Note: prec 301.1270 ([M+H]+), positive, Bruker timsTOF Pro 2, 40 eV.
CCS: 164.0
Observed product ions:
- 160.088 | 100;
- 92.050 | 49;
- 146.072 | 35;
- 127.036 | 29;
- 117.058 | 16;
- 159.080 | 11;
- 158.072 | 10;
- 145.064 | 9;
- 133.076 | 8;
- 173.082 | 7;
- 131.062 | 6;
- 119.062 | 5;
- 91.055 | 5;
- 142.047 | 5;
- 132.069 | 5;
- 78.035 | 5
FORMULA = C16H14F2N4
SMILES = c1cnn(-c2ccc(CNCc3c(F)cccc3F)cn2)c1
